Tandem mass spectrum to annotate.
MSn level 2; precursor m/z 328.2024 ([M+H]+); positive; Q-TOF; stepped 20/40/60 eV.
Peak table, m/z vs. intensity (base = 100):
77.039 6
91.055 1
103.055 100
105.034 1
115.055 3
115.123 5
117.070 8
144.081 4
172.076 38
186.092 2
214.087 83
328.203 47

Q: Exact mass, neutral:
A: 327.1947
Q: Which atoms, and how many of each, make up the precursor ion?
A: C19H26N3O2+
Q: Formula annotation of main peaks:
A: 214.087 C13H12NO2+, 172.076 C11H10NO+, 144.081 C10H10N+, 115.123 C6H15N2+, 77.039 C6H5+
Q: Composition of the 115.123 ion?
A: C6H15N2+
Q: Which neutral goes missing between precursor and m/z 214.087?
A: C6H14N2
Q: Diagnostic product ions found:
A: 77.039 = phenyl
Q: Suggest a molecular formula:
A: C19H25N3O2
Q: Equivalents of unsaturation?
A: 9
Q: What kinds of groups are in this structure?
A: amide, secondary amine, benzene ring, piperazine
Q: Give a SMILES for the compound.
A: Cc1nc(CCC(=O)N2CC(C)NC(C)C2)oc1-c1ccccc1
